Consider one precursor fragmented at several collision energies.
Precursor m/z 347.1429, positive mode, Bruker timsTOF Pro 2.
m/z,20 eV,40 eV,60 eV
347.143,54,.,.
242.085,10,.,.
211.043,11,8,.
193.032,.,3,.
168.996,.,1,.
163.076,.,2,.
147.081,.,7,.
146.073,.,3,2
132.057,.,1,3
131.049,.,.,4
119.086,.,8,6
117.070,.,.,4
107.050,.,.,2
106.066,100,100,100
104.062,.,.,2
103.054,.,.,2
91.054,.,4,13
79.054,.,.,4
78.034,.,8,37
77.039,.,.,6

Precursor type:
[M+H]+
Peak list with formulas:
242.085 C11H16NO3S+; 211.043 C10H11O3S+; 106.066 C7H8N+; 91.054 C7H7+; 78.034 C5H4N+
Suggest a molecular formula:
C18H22N2O3S
Translate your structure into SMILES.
CC(c1ccccn1)N(C)S(=O)(=O)c1cccc2c1OC(C)(C)C2
Which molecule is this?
N,2,2-trimethyl-N-[1-(pyridin-2-yl)ethyl]-2,3-dihydro-1-benzofuran-7-sulfonamide
